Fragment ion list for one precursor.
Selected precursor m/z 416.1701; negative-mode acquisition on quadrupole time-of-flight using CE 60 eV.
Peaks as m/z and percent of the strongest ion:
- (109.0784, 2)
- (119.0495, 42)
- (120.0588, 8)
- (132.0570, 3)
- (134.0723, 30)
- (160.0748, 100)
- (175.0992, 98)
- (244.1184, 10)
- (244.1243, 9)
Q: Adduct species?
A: [M-H]-
Q: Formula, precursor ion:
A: C21H21F3N5O-
Q: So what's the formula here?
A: C21H22F3N5O
Q: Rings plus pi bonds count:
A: 12
Q: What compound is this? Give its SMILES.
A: c1cc(C2CC(NC(=O)c3cc(-c4c(C)nn(C)c4C)n[nH]3)C2)cc(C(F)(F)F)c1
